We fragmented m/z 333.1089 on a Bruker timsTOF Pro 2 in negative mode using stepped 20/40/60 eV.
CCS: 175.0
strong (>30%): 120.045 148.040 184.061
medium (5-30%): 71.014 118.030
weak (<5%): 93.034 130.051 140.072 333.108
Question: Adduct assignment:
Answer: [M-H]-
Question: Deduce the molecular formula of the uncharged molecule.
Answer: C16H18N2O6
Question: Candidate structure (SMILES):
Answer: O=C(O)C1COCCN1C(=O)CCN1C(=O)COc2ccccc21
Question: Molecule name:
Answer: 4-[3-(3-oxo-3,4-dihydro-2H-1,4-benzoxazin-4-yl)propanoyl]morpholine-3-carboxylic acid
